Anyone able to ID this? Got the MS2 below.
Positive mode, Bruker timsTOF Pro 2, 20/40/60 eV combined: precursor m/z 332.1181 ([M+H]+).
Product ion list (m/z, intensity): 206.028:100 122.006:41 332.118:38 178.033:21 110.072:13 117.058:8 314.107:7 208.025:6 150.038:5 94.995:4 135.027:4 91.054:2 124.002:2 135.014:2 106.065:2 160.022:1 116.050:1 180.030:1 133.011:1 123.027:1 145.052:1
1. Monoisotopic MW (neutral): 331.1103
2. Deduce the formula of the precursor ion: C15H18N5O2S+
3. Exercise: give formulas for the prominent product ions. 314.107 C15H16N5OS+; 206.028 C10H8NO2S+; 178.033 C9H8NOS+; 150.038 C8H8NS+; 135.027 C8H7S+; 122.006 C6H4NS+; 117.058 C8H7N+; 110.072 C5H8N3+
4. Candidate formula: C15H17N5O2S
5. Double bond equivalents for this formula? 10
6. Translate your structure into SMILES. Cc1nc(CCNC(=O)c2ccc3c(c2)NC(=O)C(C)S3)n[nH]1
